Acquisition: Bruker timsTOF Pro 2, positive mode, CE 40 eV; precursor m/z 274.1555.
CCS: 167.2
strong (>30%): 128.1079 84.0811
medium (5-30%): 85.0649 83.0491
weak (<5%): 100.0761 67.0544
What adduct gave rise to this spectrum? [M+H]+
Deduce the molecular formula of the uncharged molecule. C15H19N3O2
Inferred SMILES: CN(Cc1nnc(-c2ccccc2)o1)CC1CCCO1
